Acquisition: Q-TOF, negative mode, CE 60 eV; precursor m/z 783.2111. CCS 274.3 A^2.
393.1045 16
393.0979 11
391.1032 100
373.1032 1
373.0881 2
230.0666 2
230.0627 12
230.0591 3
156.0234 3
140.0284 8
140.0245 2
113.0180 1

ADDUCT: [2M-H]-
NEUTRAL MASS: 392.1103
FORMULA: C20H19ClF2N2O2
FRAGMENTS: 391.1032 C20H18ClF2N2O2-, 230.0627 C13H9FNO2-
SMILES: Cc1c(Cl)cccc1NC(=O)C1CCN(C(=O)c2ccc(F)cc2F)CC1
